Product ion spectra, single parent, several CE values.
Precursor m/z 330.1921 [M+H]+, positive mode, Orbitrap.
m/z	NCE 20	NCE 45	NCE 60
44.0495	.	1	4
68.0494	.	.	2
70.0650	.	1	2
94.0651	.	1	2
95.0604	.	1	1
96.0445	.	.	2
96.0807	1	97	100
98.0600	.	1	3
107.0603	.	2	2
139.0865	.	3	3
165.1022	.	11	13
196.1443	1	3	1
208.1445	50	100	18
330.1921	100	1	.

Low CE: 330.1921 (C17H24N5O2+) most intense. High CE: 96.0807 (C6H10N+) most intense.
Fragments: 208.1445 C11H18N3O+; 165.1022 C9H13N2O+; 96.0807 C6H10N+
Formula: C17H23N5O2
Smiles: CC(C)c1nnc(C2CCN(CC(=O)Nc3cccnc3)CC2)o1
